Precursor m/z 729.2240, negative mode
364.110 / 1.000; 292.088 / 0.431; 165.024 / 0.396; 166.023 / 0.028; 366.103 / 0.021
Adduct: [2M-H]-
Formula: C15H19N5O4S
Precursor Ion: C30H37N10O8S2-
Fragments: 165.024 C6H5N4S-
Smiles: OC(=O)CCN(CC1CCCO1)C(=O)c1sc(-c2nnc[nH]2)nc1C
Instrument: Bruker timsTOF Pro 2
Collision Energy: 40 eV
Ccs: 252.8
